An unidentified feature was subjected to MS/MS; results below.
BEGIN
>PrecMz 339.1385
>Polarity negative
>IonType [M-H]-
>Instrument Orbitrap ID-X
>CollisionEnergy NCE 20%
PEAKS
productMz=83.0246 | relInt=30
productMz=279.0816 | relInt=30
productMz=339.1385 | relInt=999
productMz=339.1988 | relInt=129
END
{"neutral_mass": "340.1457", "precursor_ion": "C16H23N2O4S-", "fragments": "279.0816 C13H15N2O3S-", "formula": "C16H24N2O4S", "rdbe": "6", "groups": "lactam; aniline nitrogen; sulfonamide; benzene ring", "smiles": "CCN1C(=O)CCc2cc(NS(=O)(=O)CCOC(C)C)ccc21"}
